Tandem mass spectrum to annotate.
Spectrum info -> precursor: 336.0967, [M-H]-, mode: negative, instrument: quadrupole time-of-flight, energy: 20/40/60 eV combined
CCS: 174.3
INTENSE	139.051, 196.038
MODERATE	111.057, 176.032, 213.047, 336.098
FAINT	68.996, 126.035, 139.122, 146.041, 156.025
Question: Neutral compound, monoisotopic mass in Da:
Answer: 337.1038
Question: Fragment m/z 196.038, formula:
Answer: C10H5F3N-
Question: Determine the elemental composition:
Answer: C16H14F3N3O2
Question: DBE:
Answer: 10
Question: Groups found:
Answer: amide, benzene ring, pyridine, trifluoromethyl
Question: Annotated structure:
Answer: c1(C(=O)NCC(=O)NC2CC2)cnc2ccccc2c1C(F)(F)F
